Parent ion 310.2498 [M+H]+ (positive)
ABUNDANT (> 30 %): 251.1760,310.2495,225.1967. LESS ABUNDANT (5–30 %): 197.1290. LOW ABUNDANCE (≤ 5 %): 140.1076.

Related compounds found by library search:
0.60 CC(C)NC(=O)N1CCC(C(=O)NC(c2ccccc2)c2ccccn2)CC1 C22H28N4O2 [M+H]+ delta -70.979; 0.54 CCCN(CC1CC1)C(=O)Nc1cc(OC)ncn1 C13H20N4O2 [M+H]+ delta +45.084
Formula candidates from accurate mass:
C14H32FN3O3 (-0.8 ppm), C17H31N3O2 (+2.9 ppm), C10H28FN9O (+7.9 ppm), C12H29F2N7 (-8.8 ppm); 6 CHNOPSFCl formulas within 10 ppm
What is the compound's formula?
C17H31N3O2
MS2 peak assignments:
251.1760 C14H23N2O2+, 225.1967 C13H25N2O+, 197.1290 C10H17N2O2+
Which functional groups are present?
amide; urea; piperidine
Which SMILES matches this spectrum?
CC1CCCN(C(=O)C2CCCN(C(=O)NC(C)C)C2)CC1
MS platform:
Bruker timsTOF Pro 2
Energy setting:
20 eV
CCS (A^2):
180.0
